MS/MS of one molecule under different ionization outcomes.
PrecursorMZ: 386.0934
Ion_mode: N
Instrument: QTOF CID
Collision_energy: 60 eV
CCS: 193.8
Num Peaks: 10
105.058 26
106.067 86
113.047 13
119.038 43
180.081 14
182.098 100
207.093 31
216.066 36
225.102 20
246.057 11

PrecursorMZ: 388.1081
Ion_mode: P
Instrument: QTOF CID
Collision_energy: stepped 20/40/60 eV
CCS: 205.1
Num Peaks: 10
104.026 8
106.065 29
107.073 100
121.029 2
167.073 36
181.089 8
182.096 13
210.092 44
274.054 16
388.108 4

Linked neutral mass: 387.1007 from 386.0934 as [M-H]-; 387.1008 from 388.1081 as [M+H]+
- Molecular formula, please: C17H17N5O4S
- Key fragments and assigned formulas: from the [M+H]+ precursor, 274.054 C14H12NO3S+; 107.073 C7H9N+; 106.065 C7H8N+
- Canonical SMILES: Cc1ccc(NS(=O)(=O)c2ccc(C(=O)NCc3n[nH]c(=O)[nH]3)cc2)cc1
